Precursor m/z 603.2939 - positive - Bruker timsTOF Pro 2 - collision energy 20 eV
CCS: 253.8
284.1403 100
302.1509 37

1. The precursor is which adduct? [2M+H]+
2. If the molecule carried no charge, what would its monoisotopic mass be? 301.1426
3. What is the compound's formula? C16H19N3O3
4. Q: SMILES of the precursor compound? O=C(CC1(O)CCCC1)Nc1cccc(-n2cc[nH]c2=O)c1
